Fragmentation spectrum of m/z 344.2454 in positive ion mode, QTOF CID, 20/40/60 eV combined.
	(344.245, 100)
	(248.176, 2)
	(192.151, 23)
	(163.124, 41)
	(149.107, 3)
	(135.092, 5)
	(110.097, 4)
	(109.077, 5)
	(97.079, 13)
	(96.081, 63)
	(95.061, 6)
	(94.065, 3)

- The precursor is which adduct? [M+H]+
- Possible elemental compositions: C17H34N3O2P (-2.2 ppm), C19H29N5O (+2.7 ppm), C18H34ClN3O (-2.7 ppm), C19H37NS2 (+4.0 ppm), C18H33NO5 (+6.6 ppm); 10 CHNOPSFCl formulas within 10 ppm
- Which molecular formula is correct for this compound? C19H29N5O
- rdbe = 8
- Structure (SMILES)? Cn1ccnc1CC1CCN(CC2CCOC2c2ccnn2C)CC1
